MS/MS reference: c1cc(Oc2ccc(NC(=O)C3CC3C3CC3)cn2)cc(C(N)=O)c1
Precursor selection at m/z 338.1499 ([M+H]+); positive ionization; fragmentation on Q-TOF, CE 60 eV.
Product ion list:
1) 211.050 [0.42] C12H7N2O2+
2) 185.072 [1.00] C11H9N2O+
3) 130.065 [0.34]
4) 93.045 [0.39] C5H5N2+
5) 81.070 [0.50] C6H9+
6) 79.054 [0.54] C6H7+
7) 77.039 [0.36] C6H5+
Collision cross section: 194.8
